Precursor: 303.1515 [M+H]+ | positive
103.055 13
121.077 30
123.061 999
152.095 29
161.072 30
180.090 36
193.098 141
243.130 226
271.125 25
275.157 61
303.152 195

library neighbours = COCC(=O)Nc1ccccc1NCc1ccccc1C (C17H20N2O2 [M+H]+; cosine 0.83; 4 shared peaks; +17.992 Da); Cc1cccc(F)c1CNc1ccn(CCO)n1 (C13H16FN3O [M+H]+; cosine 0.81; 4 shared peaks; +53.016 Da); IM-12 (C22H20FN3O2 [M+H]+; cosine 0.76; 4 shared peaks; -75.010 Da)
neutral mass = 302.1431
formula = C17H19FN2O2
smiles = COCC(=O)Nc1cccc(NCc2cc(F)ccc2C)c1
instrument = Bruker timsTOF Pro 2
collision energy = 20 eV
ccs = 176.7
